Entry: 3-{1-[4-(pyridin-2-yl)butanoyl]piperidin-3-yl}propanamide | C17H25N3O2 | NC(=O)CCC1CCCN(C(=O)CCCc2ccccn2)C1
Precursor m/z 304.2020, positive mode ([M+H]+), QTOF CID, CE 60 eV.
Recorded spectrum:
- MAJOR (above 30% of base peak): 120.0814 [C8H10N+]
- MODERATE (5-30%): 92.0501 [C6H6N+], 96.0811 [C6H10N+]
- MINOR (below 5%): 78.0341 [C5H4N+], 106.0657 [C7H8N+], 118.0656 [C8H8N+], 148.0761 [C9H10NO+]
